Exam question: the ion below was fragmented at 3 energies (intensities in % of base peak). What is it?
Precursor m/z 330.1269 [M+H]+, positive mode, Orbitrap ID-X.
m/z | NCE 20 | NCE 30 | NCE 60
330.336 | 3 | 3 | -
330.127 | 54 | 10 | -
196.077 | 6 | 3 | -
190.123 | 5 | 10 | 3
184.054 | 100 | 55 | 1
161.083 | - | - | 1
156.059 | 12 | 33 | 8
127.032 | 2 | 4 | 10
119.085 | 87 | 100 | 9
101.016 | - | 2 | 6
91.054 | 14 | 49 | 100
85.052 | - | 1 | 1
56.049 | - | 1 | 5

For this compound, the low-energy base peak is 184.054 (C7H10N3OS+) and the high-energy base peak is 91.054 (C7H7+).
FRAGMENTS: 184.054 C7H10N3OS+; 156.059 C6H10N3S+; 119.085 C9H11+; 91.054 C7H7+
FORMULA: C17H19N3O2S
SMILES: C1C(=O)N(c2nccs2)CCN1C(=O)C(CC)c1ccccc1
